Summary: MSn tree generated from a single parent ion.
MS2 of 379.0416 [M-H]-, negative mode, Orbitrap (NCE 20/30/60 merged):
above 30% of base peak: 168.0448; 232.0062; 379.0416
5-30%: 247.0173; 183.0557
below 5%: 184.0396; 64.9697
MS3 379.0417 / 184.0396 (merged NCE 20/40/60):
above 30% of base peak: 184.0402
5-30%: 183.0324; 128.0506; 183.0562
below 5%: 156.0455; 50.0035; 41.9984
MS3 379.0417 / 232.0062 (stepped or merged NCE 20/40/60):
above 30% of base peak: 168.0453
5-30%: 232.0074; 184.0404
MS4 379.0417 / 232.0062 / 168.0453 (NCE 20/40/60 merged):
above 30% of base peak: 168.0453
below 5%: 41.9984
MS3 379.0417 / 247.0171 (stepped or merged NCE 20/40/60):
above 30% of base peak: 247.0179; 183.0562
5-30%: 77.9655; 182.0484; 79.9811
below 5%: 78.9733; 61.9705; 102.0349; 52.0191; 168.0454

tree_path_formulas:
C16H15N2O5S2-, minus C5H9NO2S gives C11H6NO3S-, minus O2S gives C11H6NO-
C16H15N2O5S2-, minus C5H8O2S gives C11H7N2O3S-
FORMULA: C16H16N2O5S2
SMILES: CSCCC(NS(=O)(=O)c1ccc2c3c(cccc13)C(=O)N2)C(=O)O
NAME: methyl-N-[(2-oxo-1,2-dihydrobenzo[cd]indol-6-yl)sulfonyl]homocysteine
